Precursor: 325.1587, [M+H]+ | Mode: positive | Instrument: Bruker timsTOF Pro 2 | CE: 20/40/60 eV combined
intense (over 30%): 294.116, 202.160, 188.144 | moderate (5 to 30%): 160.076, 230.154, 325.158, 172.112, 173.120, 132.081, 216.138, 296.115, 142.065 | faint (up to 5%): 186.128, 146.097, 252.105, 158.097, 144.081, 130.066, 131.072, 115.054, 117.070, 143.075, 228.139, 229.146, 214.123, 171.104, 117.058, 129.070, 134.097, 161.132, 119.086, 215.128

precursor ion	C16H25N2O3S+
fragments	294.116 C15H20NO3S+; 230.154 C15H20NO+; 216.138 C14H18NO+; 202.160 C14H20N+; 188.144 C13H18N+; 172.112 C12H14N+; 160.076 C10H10NO+; 132.081 C9H10N+
neutral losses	CH5N (methylamine) to 294.116
formula	C16H24N2O3S
rdbe	6
smiles	CNS(=O)(=O)CC(=O)N1CCc2ccc(C(C)(C)C)cc2C1
name	2-(7-tert-butyl-1,2,3,4-tetrahydroisoquinolin-2-yl)-N-methyl-2-oxoethane-1-sulfonamide
